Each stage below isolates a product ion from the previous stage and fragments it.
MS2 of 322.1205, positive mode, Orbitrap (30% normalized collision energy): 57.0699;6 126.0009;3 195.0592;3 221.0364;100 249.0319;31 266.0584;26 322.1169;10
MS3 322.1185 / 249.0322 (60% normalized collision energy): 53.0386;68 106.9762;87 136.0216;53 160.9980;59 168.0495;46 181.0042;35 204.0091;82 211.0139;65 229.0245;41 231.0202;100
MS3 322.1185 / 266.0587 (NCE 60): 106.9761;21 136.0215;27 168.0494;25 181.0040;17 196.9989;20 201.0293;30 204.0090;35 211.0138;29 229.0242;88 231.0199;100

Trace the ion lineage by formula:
C17H21ClNO3+, minus C4H11N gives C13H10ClO3+
C17H21ClNO3+, minus C4H8 gives C13H13ClNO3+
ADDUCT: [M+H]+
FORMULA: C17H20ClNO3
SMILES: COc1ccc(-c2ccc(CNCC3CCCO3)o2)cc1Cl
NAME: 1-[5-(3-chloro-4-methoxyphenyl)furan-2-yl]-N-(tetrahydrofuran-2-ylmethyl)methanamine
